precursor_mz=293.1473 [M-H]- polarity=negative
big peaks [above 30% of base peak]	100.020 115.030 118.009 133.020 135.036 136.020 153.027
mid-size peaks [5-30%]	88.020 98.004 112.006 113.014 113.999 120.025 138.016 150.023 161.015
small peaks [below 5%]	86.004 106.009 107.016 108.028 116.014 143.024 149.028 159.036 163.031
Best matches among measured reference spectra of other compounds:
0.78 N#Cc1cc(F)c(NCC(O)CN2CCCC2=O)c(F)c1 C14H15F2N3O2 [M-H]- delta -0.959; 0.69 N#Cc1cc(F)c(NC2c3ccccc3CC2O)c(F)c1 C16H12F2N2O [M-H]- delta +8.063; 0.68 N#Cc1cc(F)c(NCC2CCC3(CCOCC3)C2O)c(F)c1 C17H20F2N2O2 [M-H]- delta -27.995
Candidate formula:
C16H20F2N2O
Any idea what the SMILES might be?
N#Cc1cc(F)c(NCC2(CCO)CCCCC2)c(F)c1
Compound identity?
3,5-difluoro-4-({[1-(2-hydroxyethyl)cyclohexyl]methyl}amino)benzonitrile
Instrument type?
Bruker timsTOF Pro 2
Which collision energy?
60 eV
Collision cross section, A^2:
167.9
